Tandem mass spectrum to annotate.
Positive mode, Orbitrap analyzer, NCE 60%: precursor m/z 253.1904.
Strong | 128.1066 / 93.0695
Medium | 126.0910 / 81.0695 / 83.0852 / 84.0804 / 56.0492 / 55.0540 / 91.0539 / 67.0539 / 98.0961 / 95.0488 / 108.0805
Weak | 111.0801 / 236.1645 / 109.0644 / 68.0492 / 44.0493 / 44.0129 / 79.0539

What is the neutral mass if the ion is [M+H]+? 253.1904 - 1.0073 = 252.1831 Da.
Got 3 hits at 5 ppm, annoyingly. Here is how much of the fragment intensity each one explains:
C9H25ClN6 +0.8 ppm, 1%
C14H24N2O2 -2.6 ppm, 99%
C7H21FN8O +3.5 ppm, 57%
C14H24N2O2 explains the most fragment signal, so it is taken as the formula (-2.6 ppm, 4 rings plus double bonds).
Product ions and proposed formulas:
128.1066 C7H14NO+, loss of C7H11NO
126.0910 C7H12NO+, loss of C7H13NO
93.0695 C7H9+, loss of C7H16N2O2
91.0539 C7H7+, loss of C7H18N2O2
84.0804 C5H10N+, loss of C9H15NO2; tetrahydropyridinium (piperidine type)
83.0852 C6H11+, loss of C8H14N2O2
81.0695 C6H9+, loss of C8H16N2O2
56.0492 C3H6N+, loss of C11H19NO2
55.0540 C4H7+, loss of C10H18N2O2
Each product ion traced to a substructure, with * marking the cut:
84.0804 *CCCC(N)C*
83.0852 *C1CCCC(*)C1
81.0695 *C1CCCC(*)C1
The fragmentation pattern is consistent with NC1CCCC(C(=O)N2C3CCC2CC(O)C3)C1, formula C14H24N2O2.
